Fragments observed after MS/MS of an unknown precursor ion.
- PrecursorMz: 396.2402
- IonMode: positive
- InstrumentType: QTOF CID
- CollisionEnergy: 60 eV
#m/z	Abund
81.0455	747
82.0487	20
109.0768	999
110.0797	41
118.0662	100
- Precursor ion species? [M+H]+
- Assigned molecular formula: C22H29N5O2
- 2D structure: CCn1cc(CN2CCCN(C(=O)C3Cc4ccccc4N3C(C)=O)CC2)cn1
